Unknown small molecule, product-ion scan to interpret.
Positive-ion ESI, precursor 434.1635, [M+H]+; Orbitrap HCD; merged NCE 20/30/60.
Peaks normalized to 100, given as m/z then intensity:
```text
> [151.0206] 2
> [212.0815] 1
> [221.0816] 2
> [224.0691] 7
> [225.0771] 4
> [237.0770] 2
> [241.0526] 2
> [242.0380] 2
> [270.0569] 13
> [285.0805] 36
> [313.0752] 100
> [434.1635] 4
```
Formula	C23H23N5O2S
Smiles	COc1ccccc1-n1ncc2c(C)nnc(SCC(=O)Nc3cccc(C)c3C)c21
